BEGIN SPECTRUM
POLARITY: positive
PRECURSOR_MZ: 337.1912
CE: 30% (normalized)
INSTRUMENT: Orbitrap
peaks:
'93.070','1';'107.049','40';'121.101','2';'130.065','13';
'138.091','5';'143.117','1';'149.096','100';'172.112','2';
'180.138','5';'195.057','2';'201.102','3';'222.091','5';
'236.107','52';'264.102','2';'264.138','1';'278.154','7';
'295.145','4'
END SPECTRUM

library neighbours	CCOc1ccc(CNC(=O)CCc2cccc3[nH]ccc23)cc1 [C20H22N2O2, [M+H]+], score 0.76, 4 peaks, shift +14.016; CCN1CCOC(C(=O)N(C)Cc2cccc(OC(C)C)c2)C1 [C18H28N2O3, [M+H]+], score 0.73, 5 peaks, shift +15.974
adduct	[M+H]+
neutral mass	336.1838
candidate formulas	C21H24N2O2 (+0.4 ppm), C11H22F2N8O2 (+1.6 ppm), C8H23F3N8O3 (-1.8 ppm), C15H30Cl2N4 (-2.5 ppm), C19H29O3P (-4.5 ppm); 15 CHNOPSFCl formulas within 5 ppm
formula	C21H24N2O2
precursor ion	C21H25N2O2+
fragments	295.145 C18H19N2O2+; 180.138 C11H18NO+; 149.096 C10H13O+; 138.091 C8H12NO+; 130.065 C9H8N+; 107.049 C7H7O+
neutral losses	C3H6 (propene) to 295.145
diagnostic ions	130.065 = indolylmethyl (quinolinium)
rdbe	11
smiles	CC(C)Oc1cccc(CN(C)C(=O)Cc2c[nH]c3ccccc23)c1
